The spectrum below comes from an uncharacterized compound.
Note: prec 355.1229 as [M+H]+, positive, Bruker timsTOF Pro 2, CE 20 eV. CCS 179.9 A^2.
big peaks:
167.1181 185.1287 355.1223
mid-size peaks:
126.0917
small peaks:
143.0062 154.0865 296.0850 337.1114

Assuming [M+H]+, what neutral mass results? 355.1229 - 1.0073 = 354.1156 Da.
Tolerance 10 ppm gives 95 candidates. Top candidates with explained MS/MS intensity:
C9H20FN8O2PS +1.3 ppm, 99%
C12H17F3N4O5 +1.5 ppm, 100%
C18H18N4O2S +1.6 ppm, 97%
C17H20ClFN2O3 +2.8 ppm, 100%
C16H20FN2O4P +3.3 ppm, 100%
Coverage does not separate C17H20ClFN2O3 from C12H17F3N4O5; the formula is C17H20ClFN2O3 (+2.8 ppm, RDBE 8).
MS2 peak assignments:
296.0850 C15H16ClFNO2+, loss of C2H5NO
185.1287 C9H17N2O2+, loss of C8H4ClFO
167.1181 C9H15N2O+, loss of C8H6ClFO2
143.0062 C7H5ClF+, loss of C10H16N2O3
126.0917 C7H12NO+, loss of C10H9ClFNO2
Assign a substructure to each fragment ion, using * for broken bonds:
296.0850 *C12CCOCC1CN(C(=O)Cc1ccc(F)cc1Cl)C2
185.1287 *N1CC2COCCC2(C(=O)NC)C1
143.0062 *Cc1ccc(F)cc1Cl
126.0917 *N1CC2COCCC2(*)C1
Record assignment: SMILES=CNC(=O)C12CCOCC1CN(C(=O)Cc1ccc(F)cc1Cl)C2; formula=C17H20ClFN2O3
